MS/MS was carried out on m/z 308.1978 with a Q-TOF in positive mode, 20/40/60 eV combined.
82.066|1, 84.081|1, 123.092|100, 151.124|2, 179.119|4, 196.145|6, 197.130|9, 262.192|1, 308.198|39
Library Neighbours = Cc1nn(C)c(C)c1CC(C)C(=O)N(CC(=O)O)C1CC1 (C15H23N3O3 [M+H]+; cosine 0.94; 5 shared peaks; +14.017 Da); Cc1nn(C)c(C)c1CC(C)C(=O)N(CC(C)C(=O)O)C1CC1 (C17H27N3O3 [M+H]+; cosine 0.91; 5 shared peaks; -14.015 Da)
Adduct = [M+H]+
Candidate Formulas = C9H25N9OS (+0.8 ppm), C14H30NO4P (-2.3 ppm), C15H30ClNO3 (-2.9 ppm), C16H25N3O3 (+3.0 ppm), C14H27F2N3S (+3.7 ppm); 14 CHNOPSFCl formulas within 10 ppm
Formula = C16H25N3O3
Smiles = Cc1nn(C)c(C)c1CC(C)C(=O)NC(C)(C(=O)O)C1CC1
Name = 2-cyclopropyl-2-{2-[(1,3,5-trimethyl-1H-pyrazol-4-yl)methyl]propanamido}propanoic acid
